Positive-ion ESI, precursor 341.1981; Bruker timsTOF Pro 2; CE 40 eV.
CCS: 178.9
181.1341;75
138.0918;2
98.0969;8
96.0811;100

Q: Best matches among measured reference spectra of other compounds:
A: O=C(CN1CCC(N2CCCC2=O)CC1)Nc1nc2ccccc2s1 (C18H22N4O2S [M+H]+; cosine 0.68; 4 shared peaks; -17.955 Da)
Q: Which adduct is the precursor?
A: [M+H]+
Q: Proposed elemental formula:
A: C19H24N4O2
Q: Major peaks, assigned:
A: 181.1341 C10H17N2O+; 98.0969 C6H12N+; 96.0811 C6H10N+
Q: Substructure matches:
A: lactam; tertiary amine; benzene ring; piperidine
Q: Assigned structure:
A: c1cccc(-c2noc(CCN3CCCC(N4CCCC4=O)C3)n2)c1
